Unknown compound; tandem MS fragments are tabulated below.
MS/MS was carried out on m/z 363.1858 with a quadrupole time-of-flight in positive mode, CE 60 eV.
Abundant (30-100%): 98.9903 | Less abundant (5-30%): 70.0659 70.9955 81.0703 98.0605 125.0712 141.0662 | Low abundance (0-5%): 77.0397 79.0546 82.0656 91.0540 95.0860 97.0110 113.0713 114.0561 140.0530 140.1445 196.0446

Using [M+H]+, the arithmetic 363.1858 - 1.0073 gives 362.1785 Da for M.
Of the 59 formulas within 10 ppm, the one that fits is C18H26N4O2S (+2.4 ppm, RDBE 8).
Fragment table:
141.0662 C6H9N2O2+, loss of C12H18N2S
125.0712 C6H9N2O+, loss of C12H18N2OS
113.0713 C5H9N2O+, loss of C13H18N2OS
98.0605 C5H8NO+, loss of C13H19N3OS
81.0703 C6H9+, loss of C12H18N4O2S
79.0546 C6H7+, loss of C12H20N4O2S
70.0659 C4H8N+, loss of C14H19N3O2S; pyrrolinium (proline/pyrrolidine immonium)
Possible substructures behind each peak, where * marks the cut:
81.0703 *C(*)C1CCCC1
79.0546 *C(*)C1CCCC1
The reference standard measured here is 5-[(2S)-2-(2-cyclopentylpyrrolidine-1-carbonyl)pyrrolidine-1-carbonyl]-4-methyl-1,2,3-thiadiazole, C18H26N4O2S, Cc1nnsc1C(=O)N1CCCC1C(=O)N1CCCC1C1CCCC1.
Stereochemistry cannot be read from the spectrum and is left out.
